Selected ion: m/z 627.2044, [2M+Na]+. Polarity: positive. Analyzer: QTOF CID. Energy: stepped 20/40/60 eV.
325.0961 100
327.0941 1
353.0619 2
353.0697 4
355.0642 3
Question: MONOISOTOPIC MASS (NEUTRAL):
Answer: 302.1067
Question: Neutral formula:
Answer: C16H15FN2O3
Question: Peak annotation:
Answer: 325.0961 C16H15FN2NaO3+
